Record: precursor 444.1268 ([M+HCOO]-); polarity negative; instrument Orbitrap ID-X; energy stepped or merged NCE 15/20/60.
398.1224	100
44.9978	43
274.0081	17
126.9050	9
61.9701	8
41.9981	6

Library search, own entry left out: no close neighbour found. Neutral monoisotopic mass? 399.1286. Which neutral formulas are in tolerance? C17H25N3O4S2 (-0.1 ppm), C19H24Cl2FN3O (+1.4 ppm), C10H23F2N3O11 (-3.7 ppm); 75 CHNOPSFCl formulas within 5 ppm. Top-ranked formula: C17H25N3O4S2. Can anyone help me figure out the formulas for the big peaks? 398.1224 C17H24N3O4S2-, 61.9701 NOS-, 41.9981 CNO-. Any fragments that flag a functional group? 41.9981 = cyanate. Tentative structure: O=C(N=S1(=O)CCCC2(CCCN2)C1)c1ccc(S(=O)(=O)NCC)cc1.
